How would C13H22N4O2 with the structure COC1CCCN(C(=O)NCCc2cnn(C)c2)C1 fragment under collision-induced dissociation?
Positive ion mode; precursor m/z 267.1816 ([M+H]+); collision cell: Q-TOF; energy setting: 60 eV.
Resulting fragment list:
67.042: 6 (C4H5N+)
67.055: 4 (C5H7+)
70.066: 4 (C4H8N+)
80.050: 5 (C5H6N+)
82.066: 15 (C5H8N+)
83.062: 4 (C4H7N2+)
84.081: 100 (C5H10N+)
109.076: 25 (C6H9N2+)
